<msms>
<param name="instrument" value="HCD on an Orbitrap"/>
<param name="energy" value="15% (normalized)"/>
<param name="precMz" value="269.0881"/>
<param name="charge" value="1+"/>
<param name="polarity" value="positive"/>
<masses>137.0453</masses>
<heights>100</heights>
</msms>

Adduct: [M+H]+
Neutral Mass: 268.0808
Candidate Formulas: C10H12N4O5 (+0.2 ppm), C16H10F2N2 (-1.4 ppm), C10H18ClFN2OS (-1.6 ppm), C12H19Cl2FO (+4.2 ppm), C11H19ClFO2P (+4.9 ppm); 14 CHNOPSFCl formulas within 5 ppm
Formula: C10H12N4O5
Fragments: 137.0453 C5H5N4O+
Class: Nucleosides, nucleotides, and analogues > Purine nucleosides
Smiles: C1(O)C(O)C(CO)OC1n1cnc2c(=O)nc[nH]c21
Name: inosine
Reported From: Homo sapiens, Fritillaria thunbergii, Escherichia coli, Caenorhabditis elegans and others
